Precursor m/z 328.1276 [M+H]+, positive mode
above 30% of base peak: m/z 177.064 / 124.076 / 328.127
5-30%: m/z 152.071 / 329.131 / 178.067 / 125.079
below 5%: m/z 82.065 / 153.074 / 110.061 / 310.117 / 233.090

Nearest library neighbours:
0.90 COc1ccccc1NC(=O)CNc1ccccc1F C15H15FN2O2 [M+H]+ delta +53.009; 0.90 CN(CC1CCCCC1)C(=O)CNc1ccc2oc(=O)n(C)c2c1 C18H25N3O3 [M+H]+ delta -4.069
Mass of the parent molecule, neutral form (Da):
327.1195
Elemental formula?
C15H16F3N3O2
Annotate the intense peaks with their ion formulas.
177.064 C7H8F3N2+, 152.071 C8H10NO2+, 124.076 C7H10NO+
Canonical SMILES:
Cc1noc(C)c1C(C)C(=O)N(CC(F)(F)F)c1ccccn1
Instrument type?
Bruker timsTOF Pro 2
CE:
20 eV
CCS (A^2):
167.7
